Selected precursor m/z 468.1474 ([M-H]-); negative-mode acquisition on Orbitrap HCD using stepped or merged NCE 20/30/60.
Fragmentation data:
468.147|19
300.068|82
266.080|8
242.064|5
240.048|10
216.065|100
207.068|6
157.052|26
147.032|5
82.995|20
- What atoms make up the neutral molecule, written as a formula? C25H27NO6S
- Best-matching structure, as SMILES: COC(=O)C1=C(C)NC2=C(C(=O)CC(c3cccs3)C2)C1c1ccc(OC)c(OC)c1OC
